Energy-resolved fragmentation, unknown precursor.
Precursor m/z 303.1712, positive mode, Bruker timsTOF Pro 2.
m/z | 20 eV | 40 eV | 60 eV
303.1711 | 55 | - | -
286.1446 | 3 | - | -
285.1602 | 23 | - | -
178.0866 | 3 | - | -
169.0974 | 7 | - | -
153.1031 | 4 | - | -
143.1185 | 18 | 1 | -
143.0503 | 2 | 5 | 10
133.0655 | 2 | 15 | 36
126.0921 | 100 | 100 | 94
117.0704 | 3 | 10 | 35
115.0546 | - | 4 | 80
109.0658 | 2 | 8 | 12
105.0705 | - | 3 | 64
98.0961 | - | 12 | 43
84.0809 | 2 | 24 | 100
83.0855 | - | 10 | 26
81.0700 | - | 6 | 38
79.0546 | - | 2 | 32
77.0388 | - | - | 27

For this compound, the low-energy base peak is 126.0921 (C7H12NO+) and the high-energy base peak is 84.0809 (C5H10N+).
Which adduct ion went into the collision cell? [M+H]+. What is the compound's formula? C17H22N2O3. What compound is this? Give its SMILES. CC1(C)NC(=O)CCC1NC(=O)C1(O)Cc2ccccc2C1.
